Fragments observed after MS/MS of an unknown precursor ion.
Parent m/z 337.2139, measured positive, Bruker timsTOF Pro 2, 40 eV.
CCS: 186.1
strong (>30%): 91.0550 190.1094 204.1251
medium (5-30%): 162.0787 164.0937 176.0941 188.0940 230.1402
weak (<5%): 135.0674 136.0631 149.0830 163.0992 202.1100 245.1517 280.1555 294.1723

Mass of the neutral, [M+H]+ basis: 337.2139 - 1.0073 = 336.2066 Da
At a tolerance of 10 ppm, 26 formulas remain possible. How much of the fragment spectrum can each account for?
C19H24N6 +1.1 ppm, 100%
C16H25FN6O -2.3 ppm, 99%
C16H28N6S -8.9 ppm, 99%
Most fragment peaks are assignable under C19H24N6, so it is kept (+1.1 ppm, RDBE 11).
Sub-formulas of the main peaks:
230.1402 C12H16N5+, loss of C7H9N
204.1251 C10H14N5+, loss of C9H11N
190.1094 C9H12N5+, loss of C10H13N
188.0940 C9H10N5+, loss of C10H15N
176.0941 C8H10N5+, loss of C11H15N
164.0937 C7H10N5+, loss of C12H15N
162.0787 C7H8N5+, loss of C12H17N
136.0631 C5H6N5+, loss of C14H19N; protonated adenine
91.0550 C7H7+, loss of C12H18N6; benzyl/tropylium
Substructures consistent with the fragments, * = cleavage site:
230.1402 *CCN(c1ncnc2c1ncn2CC)C(C)C*
176.0941 *CN(*)c1ncnc2c1ncn2CC
164.0937 *N(*)c1ncnc2c1ncn2CC
162.0787 *N(*)c1ncnc2c1ncn2CC
The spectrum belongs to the C19H24N6 compound CCn1cnc2c(N3CCN(Cc4ccccc4)CC3C)ncnc21.
